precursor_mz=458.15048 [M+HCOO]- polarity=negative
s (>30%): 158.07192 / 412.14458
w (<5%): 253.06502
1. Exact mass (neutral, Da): 413.1522
2. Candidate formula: C20H23N5O3S
3. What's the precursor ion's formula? C21H24N5O5S-
4. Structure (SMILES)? Cc1cc(-c2cccnc2)nn1CCNC(=O)c1ccc(S(=O)(=O)N(C)C)cc1
5. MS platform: Orbitrap ID-X, MSn scans merged into one pseudo-MS2
6. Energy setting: merged NCE 15/20/40/60
